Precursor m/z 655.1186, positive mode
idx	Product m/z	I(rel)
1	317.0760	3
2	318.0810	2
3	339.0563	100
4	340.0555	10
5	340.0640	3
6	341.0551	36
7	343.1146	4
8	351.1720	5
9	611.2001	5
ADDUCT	[2M+Na]+
NEUTRAL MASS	316.0648
FORMULA	C13H17ClN2O3S
INSTRUMENT	Bruker timsTOF Pro 2
COLLISION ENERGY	20 eV
